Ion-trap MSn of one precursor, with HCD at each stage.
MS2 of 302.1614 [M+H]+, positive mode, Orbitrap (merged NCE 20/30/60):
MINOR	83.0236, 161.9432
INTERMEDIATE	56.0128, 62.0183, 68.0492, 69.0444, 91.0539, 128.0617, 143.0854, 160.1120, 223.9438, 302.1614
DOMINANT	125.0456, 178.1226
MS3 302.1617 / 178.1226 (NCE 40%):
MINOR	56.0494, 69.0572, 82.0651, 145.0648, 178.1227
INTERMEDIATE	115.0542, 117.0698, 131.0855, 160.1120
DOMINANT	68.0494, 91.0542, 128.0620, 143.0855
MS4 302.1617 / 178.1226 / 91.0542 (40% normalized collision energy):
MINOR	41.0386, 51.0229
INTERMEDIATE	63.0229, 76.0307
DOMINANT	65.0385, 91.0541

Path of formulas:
C15H20N5O2+, minus C4H4N4O gives C11H16NO+, minus C4H9NO gives C7H7+
formula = C15H19N5O2
smiles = Cn1nncc1NC(=O)N1CC(O)C(Cc2ccccc2)C1
